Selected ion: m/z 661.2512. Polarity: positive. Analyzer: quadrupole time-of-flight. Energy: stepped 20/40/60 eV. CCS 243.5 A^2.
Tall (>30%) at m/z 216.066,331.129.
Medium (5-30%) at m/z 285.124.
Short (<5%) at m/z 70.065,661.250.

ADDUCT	[2M+H]+
FORMULA	C17H18N2O5
DIAGNOSTIC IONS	70.065 = pyrrolinium (proline/pyrrolidine immonium)
SMILES	O=C1CC(Cc2ccc(C(=O)N3CCCC3C(=O)O)cc2)C(=O)N1
